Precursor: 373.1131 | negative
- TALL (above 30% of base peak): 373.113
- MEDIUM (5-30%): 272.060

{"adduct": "[M+Cl]-", "formula": "C17H20F2N2O3", "smiles": "NC(=O)C1(O)CCN(C(=O)C2(c3ccc(F)cc3F)CCC2)CC1", "instrument": "Orbitrap ID-X", "collision_energy": "15% (normalized)"}
